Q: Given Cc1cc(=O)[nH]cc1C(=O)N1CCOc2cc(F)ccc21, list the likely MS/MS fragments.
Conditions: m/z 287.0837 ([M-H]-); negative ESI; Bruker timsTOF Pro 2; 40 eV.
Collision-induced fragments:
(152.052, 100%)
(150.036, 16%)
(136.040, 6%)
(136.021, 26%)
(135.032, 6%)
(134.041, 3%)
(134.024, 4%)
(126.037, 16%)
(125.028, 6%)
(111.026, 13%)
(107.038, 34%)
Collision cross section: 166.1
